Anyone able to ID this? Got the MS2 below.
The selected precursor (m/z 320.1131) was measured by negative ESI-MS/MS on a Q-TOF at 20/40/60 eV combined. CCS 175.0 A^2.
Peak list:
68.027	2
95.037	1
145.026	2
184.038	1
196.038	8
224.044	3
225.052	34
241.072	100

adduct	[M-H]-
formula	C15H14F3N5
smiles	FC(F)(F)c1cccc(C(NCc2cc[nH]c2)c2nnc[nH]2)c1
